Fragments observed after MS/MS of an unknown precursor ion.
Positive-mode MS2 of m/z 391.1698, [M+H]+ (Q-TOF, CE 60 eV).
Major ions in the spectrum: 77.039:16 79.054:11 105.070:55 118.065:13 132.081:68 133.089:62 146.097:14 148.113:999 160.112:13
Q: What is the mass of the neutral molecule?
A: 390.1613
Q: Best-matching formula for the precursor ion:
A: C20H27N2O4S+
Q: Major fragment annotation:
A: 148.113 C10H14N+; 133.089 C9H11N+; 132.081 C9H10N+; 105.070 C8H9+
Q: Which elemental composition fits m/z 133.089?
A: C9H11N+
Q: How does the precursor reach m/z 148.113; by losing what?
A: C10H13NO4S
Q: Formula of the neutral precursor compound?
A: C20H26N2O4S
Q: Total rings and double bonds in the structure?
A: 9
Q: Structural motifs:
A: methoxy, aniline nitrogen, sulfonamide, benzene ring, piperazine
Q: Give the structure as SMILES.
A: COc1ccc(OC)c(S(=O)(=O)N2CCN(c3c(C)cccc3C)CC2)c1
Q: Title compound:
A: 1-(2,5-dimethoxybenzenesulfonyl)-4-(2,6-dimethylphenyl)piperazine
